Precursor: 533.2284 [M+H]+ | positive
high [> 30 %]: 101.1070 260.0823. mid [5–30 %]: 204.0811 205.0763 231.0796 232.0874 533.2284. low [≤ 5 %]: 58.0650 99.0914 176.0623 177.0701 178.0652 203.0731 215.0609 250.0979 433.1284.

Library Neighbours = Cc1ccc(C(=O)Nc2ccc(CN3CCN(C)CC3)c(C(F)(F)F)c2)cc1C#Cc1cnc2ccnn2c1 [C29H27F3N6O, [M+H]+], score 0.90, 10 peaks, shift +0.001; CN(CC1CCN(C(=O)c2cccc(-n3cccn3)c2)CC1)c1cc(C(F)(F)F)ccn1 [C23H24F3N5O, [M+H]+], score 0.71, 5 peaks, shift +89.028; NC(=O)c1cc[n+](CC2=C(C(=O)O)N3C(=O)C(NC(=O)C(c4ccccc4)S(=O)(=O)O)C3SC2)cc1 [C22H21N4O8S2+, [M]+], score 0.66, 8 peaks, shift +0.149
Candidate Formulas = C24H41F4O2PS2 (-2.0 ppm), C22H30FN10O3P (-2.4 ppm), C29H27F3N6O (+2.4 ppm); 206 CHNOPSFCl formulas within 5 ppm
Formula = C29H27F3N6O
Smiles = Cc1ccc(C(=O)Nc2ccc(CN3CCN(C)CC3)c(C(F)(F)F)c2)cc1C#Cc1cnc2[nH]ncc2c1
Instrument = Orbitrap ID-X
Collision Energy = merged NCE 20/30/60
